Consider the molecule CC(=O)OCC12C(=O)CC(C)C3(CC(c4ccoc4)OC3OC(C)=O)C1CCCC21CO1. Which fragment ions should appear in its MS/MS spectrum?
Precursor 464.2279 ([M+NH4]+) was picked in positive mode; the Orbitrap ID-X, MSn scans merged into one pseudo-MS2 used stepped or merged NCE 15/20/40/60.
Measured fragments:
high (>30%): 297.1488 [C19H21O3+] 327.1592 [C20H23O4+] | mid (5-30%): 81.0334 [C5H5O+] 163.0754 [C10H11O2+] 281.1539 [C19H21O2+] 309.1488 [C20H21O3+] 357.1698 [C21H25O5+] 387.1806 [C22H27O6+]
